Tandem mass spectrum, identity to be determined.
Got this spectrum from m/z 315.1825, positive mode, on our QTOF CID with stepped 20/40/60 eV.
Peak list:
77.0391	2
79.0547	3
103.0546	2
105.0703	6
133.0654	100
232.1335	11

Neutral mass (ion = [M+H]+): 315.1825 - 1.0073 = 314.1752 Da.
28 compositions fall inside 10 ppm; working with C17H22N4O2 (+3.0 ppm; RDBE 9).
Fragment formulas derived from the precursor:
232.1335 C14H18NO2+, loss of C3H5N3
133.0654 C9H9O+, loss of C8H14N4O
105.0703 C8H9+, loss of C9H14N4O2
Bond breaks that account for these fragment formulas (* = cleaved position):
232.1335 *C1CC(OC)CN1Cc1ccc2c(c1)CCO2
133.0654 *Cc1ccc2c(c1)CCO2
Answer: C17H22N4O2, COC1CC(c2nncn2C)N(Cc2ccc3c(c2)CCO3)C1
